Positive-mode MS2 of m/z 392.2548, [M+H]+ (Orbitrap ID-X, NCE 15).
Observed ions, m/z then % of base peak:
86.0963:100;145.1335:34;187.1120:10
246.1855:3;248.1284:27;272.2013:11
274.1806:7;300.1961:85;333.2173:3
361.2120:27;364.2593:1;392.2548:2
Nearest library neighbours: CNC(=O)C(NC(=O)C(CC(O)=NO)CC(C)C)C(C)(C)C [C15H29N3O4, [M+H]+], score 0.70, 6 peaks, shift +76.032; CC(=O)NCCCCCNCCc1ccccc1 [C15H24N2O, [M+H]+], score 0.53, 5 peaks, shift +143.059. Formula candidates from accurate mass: C21H33N3O4 (+1.1 ppm), C19H35F2N3OS (+1.6 ppm), C18H34FN3O5 (-1.9 ppm), C15H34N7O3P (+3.7 ppm); 16 CHNOPSFCl formulas within 5 ppm. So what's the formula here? C21H33N3O4. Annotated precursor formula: C21H34N3O4+. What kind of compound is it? Organic acids and derivatives > Peptidomimetics > Hybrid peptides. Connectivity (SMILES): CNC(=O)C(NC(=O)C(CCCc1ccccc1)C(C)N(O)C=O)C(C)(C)C.
